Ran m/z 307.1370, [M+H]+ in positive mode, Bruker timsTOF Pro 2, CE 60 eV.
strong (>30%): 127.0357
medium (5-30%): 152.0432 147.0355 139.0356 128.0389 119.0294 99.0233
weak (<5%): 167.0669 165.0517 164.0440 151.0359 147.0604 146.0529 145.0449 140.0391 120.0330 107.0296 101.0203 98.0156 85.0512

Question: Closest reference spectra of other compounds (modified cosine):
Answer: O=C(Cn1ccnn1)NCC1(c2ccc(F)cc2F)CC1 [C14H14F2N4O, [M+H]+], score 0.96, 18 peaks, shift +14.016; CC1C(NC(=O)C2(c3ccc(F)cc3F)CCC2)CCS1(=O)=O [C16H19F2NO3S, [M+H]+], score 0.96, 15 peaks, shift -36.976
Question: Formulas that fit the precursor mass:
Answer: C17H20ClFN2 (-0.6 ppm), C7H18ClF3N8 (+0.7 ppm), C15H16F2N4O (+1.7 ppm), C17H22O3S (+2.5 ppm), C18H15FN4 (+5.4 ppm); 34 CHNOPSFCl formulas within 10 ppm
Question: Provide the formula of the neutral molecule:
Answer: C15H16F2N4O
Question: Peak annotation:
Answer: 152.0432 C9H6F2+; 151.0359 C9H5F2+; 139.0356 C8H5F2+; 127.0357 C7H5F2+; 119.0294 C8H4F+
Question: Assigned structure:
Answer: C1(C(=O)Nc2nncn2CC)(c2ccc(F)cc2F)CCC1
